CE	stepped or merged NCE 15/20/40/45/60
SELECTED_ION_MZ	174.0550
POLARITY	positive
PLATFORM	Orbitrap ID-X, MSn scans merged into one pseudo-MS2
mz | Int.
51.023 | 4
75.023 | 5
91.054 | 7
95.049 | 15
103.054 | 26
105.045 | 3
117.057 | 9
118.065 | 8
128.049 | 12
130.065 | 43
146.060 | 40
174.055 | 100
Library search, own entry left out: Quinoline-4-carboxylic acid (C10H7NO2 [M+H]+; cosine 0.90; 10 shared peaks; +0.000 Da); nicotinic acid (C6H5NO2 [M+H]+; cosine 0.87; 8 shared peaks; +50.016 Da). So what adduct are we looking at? [M+H]+. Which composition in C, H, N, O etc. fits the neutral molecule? C10H7NO2. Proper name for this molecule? Isoquinoline-4-carboxylic acid. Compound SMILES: O=C(O)c1cncc2ccccc12.
